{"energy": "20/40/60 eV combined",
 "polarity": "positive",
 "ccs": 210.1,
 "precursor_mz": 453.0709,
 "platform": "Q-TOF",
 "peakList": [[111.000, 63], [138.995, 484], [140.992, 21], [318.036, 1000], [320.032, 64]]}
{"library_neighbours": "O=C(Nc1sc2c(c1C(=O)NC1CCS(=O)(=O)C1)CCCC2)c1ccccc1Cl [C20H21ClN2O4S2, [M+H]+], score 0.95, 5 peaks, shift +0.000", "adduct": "[M+H]+", "neutral_mass": "452.0631", "formula": "C20H21ClN2O4S2", "fragments": "318.036 C16H13ClNO2S+, 138.995 C7H4ClO+, 111.000 C6H4Cl+", "smiles": "O=C(Nc1sc2c(c1C(=O)NC1CCS(=O)(=O)C1)CCCC2)c1ccc(Cl)cc1"}
